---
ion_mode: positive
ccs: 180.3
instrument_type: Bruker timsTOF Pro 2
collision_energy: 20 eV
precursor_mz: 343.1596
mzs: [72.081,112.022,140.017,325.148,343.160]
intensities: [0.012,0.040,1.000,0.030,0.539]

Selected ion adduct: [M+H]+. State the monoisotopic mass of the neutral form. 342.1514. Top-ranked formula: C18H22N4OS. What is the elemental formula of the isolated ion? C18H23N4OS+. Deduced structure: CN(C)CCn1ccc2ccc(NC(=O)CCc3cscn3)cc21.
